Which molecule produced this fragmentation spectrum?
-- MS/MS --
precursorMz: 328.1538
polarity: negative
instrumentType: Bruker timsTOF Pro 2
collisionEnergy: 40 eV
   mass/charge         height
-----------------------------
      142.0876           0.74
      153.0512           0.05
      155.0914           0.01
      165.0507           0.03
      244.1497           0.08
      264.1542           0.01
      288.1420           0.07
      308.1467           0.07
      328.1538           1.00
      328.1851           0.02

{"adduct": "[M-H]-", "neutral_mass": "329.1603", "precursor_ion": "C17H21F3NO2-", "fragments": "288.1420 C17H19FNO2-, 244.1497 C16H19FN-, 142.0876 C7H12NO2-", "formula": "C17H22F3NO2", "rdbe": "6", "groups": "carboxylic acid; tertiary amine; benzene ring; piperidine; trifluoromethyl", "name": "rac-(2R,4R)-2-methyl-1-{3-[4-(trifluoromethyl)phenyl]propyl}piperidine-4-carboxylic acid", "smiles": "CC1CC(C(=O)O)CCN1CCCc1ccc(C(F)(F)F)cc1"}
